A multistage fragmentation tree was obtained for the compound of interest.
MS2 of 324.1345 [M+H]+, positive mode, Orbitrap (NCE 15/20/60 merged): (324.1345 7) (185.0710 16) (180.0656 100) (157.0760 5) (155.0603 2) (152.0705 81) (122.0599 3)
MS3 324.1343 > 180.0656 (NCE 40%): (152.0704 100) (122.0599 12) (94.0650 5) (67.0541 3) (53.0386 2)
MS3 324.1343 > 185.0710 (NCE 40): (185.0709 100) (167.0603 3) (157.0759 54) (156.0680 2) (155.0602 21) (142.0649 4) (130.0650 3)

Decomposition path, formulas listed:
C18H18N3O3+ -(C9H8N2)-> C9H10NO3+
C18H18N3O3+ -(C7H9NO2)-> C11H9N2O+
Formula: C18H17N3O3
Smiles: Cc1cc(=O)c(OCC(=O)Nc2cccc3cccnc23)cn1C
